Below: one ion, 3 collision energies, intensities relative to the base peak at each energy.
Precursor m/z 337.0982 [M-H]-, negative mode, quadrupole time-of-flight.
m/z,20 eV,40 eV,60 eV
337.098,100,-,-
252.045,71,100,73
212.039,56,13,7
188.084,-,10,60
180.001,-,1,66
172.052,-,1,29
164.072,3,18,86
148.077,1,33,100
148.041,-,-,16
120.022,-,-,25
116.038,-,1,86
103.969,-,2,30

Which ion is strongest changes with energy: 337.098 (C14H17N4O4S-) at the low end, 148.077 (C9H10NO-) at the high end.
fragments: 252.045 C10H10N3O3S-, 212.039 C9H10NO3S-, 148.077 C9H10NO-
formula: C14H18N4O4S
smiles: CCCc1nnc(NS(=O)(=O)c2ccc(C(=O)N(C)C)cc2)o1
